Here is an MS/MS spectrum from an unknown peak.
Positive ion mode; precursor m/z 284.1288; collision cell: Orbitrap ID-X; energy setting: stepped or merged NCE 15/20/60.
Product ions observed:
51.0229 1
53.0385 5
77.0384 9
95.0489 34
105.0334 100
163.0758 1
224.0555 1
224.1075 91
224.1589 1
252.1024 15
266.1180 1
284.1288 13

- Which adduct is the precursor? [M+H]+
- What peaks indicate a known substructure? 105.0334 = benzoyl; 77.0384 = phenyl
- Which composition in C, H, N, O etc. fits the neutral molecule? C17H17NO3
- What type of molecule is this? Carboxylic acids and derivatives / Amino acids, peptides, and analogues
- What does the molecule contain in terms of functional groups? ester; amide; methoxy; benzene ring
- Inferred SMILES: COC(=O)C(Cc1ccccc1)NC(=O)c1ccccc1
- What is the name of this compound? N-Benzoyl-L-Phenylalanine Methyl Ester
